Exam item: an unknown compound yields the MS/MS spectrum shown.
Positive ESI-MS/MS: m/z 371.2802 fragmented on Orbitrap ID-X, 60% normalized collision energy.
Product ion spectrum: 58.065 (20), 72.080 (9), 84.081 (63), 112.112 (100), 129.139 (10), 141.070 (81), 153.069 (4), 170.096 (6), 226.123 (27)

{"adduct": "[M+H]+", "formula": "C22H34N4O", "smiles": "NCCCNCCCCNCCCNC(=O)Cc1cccc2ccccc12", "name": "Naspm"}
